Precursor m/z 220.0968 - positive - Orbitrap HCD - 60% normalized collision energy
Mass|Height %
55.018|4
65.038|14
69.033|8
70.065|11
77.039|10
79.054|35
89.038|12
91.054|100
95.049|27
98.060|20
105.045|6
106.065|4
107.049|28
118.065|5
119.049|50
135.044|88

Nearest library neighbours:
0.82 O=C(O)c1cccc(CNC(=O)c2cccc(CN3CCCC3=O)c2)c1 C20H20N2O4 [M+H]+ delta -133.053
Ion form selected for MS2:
[M+H]+
Monoisotopic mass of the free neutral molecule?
219.0895
Which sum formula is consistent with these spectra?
C12H13NO3
Candidate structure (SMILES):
O=C(O)c1cccc(CN2CCCC2=O)c1
